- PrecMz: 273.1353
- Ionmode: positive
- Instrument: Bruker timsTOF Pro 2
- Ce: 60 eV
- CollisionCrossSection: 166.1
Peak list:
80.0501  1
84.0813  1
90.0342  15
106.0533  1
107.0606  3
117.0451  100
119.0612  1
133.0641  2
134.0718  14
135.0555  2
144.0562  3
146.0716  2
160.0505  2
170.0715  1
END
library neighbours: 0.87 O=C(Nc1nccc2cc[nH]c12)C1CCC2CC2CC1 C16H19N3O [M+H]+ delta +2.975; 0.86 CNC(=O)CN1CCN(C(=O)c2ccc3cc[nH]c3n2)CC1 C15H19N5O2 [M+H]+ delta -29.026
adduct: [M+H]+
neutral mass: 272.1273
formula: C14H16N4O2
smiles: CC1(C(=O)Nc2cc3cc[nH]c3cn2)CCC(=O)NC1
